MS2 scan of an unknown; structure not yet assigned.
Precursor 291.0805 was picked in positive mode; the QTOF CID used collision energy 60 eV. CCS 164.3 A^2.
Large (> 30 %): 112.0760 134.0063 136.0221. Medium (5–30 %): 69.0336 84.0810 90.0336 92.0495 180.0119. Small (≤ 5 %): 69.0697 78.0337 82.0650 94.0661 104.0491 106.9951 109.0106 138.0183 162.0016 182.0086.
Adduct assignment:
[M+H]+
Molecular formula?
C14H14N2O3S
Connectivity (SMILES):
O=C(OCCN1CCCC1=O)c1cnc2ccsc2c1
